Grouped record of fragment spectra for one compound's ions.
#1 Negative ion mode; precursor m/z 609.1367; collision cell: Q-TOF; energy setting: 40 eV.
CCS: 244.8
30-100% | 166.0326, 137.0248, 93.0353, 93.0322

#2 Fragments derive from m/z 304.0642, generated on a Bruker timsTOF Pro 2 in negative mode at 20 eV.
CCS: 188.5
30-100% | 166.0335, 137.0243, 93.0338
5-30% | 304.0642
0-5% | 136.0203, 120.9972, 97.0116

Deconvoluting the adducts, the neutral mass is 305.0720 from 609.1367 as [2M-H]-; 305.0715 from 304.0642 as [M-H]-.
Formula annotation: C15H15NO4S. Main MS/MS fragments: from the [2M-H]- precursor, 166.0326 C8H8NOS-, 137.0248 C7H5O3-, 93.0353 C6H5O-. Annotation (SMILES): Cc1ccc(C(=O)NCCOc2ccc(C(=O)O)cc2)s1.
